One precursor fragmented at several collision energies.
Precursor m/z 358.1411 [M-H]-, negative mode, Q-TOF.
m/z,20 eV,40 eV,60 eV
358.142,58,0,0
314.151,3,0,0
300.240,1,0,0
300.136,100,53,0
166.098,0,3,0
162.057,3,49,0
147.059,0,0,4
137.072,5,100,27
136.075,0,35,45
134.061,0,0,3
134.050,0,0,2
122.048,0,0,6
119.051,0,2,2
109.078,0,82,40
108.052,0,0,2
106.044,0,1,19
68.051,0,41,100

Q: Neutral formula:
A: C18H21N3O5
Q: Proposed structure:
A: Cc1nn(C)c(=O)c(C(=O)NCCc2ccc(OCC(=O)O)cc2)c1C
